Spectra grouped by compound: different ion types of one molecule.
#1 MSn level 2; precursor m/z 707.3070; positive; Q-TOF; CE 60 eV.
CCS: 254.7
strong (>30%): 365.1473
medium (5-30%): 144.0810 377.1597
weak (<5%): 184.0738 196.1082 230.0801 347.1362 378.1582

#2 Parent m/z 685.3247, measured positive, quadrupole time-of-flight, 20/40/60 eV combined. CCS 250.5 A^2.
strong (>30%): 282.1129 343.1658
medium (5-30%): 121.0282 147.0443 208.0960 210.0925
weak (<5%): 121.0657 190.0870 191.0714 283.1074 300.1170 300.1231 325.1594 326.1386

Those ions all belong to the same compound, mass 342.1589 from 707.3070 as [2M+Na]+, 342.1587 from 685.3247 as [2M+H]+.
Formula	C19H22N2O4
Fragments	from the [2M+Na]+ precursor, 365.1473 C19H22N2NaO4+, 144.0810 C10H10N+
Smiles	Cc1cccc(NC(=O)C(C)Oc2cccc(C(=O)NCCO)c2)c1
